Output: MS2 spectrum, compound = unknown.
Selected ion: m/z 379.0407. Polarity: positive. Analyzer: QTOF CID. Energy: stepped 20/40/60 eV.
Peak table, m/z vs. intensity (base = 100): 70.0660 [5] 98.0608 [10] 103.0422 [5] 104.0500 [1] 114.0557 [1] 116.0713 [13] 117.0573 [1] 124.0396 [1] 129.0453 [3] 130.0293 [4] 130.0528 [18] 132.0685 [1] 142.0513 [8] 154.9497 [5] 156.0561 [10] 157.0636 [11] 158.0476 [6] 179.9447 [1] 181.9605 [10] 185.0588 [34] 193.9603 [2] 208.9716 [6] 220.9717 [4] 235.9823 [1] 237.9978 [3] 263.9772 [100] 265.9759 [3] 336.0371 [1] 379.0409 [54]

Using [M+H]+, the arithmetic 379.0407 - 1.0073 gives 378.0334 Da for M.
The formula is C15H15BrN4O3 (+1.8 ppm, RDBE 10).
Annotated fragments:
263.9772 C10H7BrN3O+, loss of C5H9NO2
156.0561 C9H6N3+, loss of C6H10BrNO3
142.0513 C6H8NO3+, loss of C9H8BrN3
116.0713 C5H10NO2+, loss of C10H6BrN3O
98.0608 C5H8NO+, loss of C10H8BrN3O2
Fragment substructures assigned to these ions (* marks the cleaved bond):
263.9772 *C(=O)Nc1cnn(-c2ccccc2Br)c1
156.0561 *Nc1cnn(-c2ccccc2*)c1
142.0513 *C(=O)N1CCC(C(=O)O)C1
116.0713 *N1CCC(C(=O)O)C1
Pretty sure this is c1ccc(Br)c(-n2cc(NC(=O)N3CCC(C(=O)O)C3)cn2)c1 - formula checks out as C15H15BrN4O3.
